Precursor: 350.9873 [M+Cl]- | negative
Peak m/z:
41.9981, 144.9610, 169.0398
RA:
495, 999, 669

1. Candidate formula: C16H10Cl2N2O
2. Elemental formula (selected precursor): C16H10Cl3N2O-
3. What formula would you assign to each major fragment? 41.9981 CNO-
4. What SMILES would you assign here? c12ccccc1ncc(NC(=O)c1ccc(Cl)c(Cl)c1)c2
5. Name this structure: 3,4-dichloro-N-(quinolin-3-yl)benzamide
6. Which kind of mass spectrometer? Orbitrap ID-X
7. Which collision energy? NCE 60%
